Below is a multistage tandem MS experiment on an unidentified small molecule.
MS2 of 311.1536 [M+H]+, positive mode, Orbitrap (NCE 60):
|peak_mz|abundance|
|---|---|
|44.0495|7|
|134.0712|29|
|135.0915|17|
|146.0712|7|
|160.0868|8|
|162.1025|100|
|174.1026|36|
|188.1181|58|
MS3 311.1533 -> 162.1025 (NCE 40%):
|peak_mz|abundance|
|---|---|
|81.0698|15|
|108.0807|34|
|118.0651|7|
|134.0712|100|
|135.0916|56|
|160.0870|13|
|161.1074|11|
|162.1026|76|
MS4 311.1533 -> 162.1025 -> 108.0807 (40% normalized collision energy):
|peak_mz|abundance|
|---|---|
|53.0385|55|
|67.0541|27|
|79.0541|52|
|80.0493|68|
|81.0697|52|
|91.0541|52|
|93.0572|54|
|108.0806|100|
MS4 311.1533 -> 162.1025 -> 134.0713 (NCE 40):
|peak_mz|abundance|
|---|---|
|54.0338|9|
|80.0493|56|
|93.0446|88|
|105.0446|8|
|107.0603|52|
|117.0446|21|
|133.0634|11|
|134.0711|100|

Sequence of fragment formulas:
C14H23N4O2S+ -(C5H11NO2S)-> C9H12N3+ -(C2H2N2)-> C7H10N+
C14H23N4O2S+ -(C5H11NO2S)-> C9H12N3+ -(C2H4)-> C7H8N3+
1. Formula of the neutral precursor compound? C14H22N4O2S
2. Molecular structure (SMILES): CN(CC1CN(c2ncnc3c2CCCC3)C1)S(C)(=O)=O
